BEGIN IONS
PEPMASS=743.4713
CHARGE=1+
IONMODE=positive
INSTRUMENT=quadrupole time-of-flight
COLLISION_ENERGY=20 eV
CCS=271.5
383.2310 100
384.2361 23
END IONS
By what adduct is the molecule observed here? [2M+Na]+
What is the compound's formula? C21H32N2O3
Note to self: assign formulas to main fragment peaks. 383.2310 C21H32N2NaO3+
